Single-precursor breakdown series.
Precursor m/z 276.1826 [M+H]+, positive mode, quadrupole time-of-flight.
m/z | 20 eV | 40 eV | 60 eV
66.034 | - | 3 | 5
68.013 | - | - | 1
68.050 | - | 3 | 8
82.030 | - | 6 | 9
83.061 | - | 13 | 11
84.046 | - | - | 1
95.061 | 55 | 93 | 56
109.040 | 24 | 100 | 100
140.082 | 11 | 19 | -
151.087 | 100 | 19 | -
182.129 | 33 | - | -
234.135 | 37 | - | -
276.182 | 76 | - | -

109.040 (C5H5N2O+) becomes the base peak at high energy, while 151.087 (C8H11N2O+) holds that role at low energy.
- Fragment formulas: 234.135 C11H16N5O+, 182.129 C9H16N3O+, 151.087 C8H11N2O+, 140.082 C6H10N3O+, 109.040 C5H5N2O+, 95.061 C5H7N2+, 83.061 C4H7N2+
- MolecularFormula: C14H21N5O
- Which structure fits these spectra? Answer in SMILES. Cc1n[nH]cc1CN(C)C(=O)c1cnn(C(C)C)c1C
